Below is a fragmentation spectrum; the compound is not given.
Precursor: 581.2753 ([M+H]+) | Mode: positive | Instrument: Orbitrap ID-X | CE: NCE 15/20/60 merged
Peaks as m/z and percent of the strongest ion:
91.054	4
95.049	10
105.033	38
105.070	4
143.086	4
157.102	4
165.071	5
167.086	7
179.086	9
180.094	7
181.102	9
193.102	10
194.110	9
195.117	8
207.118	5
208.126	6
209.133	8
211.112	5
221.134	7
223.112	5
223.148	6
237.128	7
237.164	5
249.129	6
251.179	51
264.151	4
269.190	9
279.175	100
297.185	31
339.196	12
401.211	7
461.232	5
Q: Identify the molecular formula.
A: C33H40O9
Q: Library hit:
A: Euphorbia factor L7b
Q: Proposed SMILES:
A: CC(=O)OCC1=CCC2C(C=C(C)C(=O)C3(OC(C)=O)CC(C)C(OC(=O)c4ccccc4)C3C1OC(C)=O)C2(C)C
Q: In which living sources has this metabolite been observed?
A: Euphorbia lathyris
